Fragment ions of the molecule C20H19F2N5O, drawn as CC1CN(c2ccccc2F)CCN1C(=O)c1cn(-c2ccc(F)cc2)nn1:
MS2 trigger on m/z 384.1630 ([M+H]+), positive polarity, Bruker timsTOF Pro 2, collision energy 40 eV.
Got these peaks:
{"Mz": [122.0463, 124.0561, 150.0721, 162.0358, 162.0726, 164.0511, 178.0811, 193.1146], "RelativeIntensity": [28, 19, 31, 15, 11, 100, 26, 10]}
Ion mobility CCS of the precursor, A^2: 195.4
